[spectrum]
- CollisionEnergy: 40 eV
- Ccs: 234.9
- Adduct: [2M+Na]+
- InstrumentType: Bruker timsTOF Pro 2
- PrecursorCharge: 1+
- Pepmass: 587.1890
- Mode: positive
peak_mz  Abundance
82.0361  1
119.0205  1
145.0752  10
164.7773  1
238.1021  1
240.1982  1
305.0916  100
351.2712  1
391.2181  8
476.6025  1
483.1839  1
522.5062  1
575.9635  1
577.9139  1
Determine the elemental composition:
C16H14N2O3
Major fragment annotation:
145.0752 C9H9N2+
Proposed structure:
Cc1cccn2cc(COC(=O)c3ccc(O)cc3)nc12
